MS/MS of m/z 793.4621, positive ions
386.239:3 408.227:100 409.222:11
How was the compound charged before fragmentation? [2M+Na]+. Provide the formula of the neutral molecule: C22H31N3O3. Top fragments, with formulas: 408.227 C22H31N3NaO3+. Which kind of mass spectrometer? Bruker timsTOF Pro 2. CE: stepped 20/40/60 eV. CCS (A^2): 276.5.
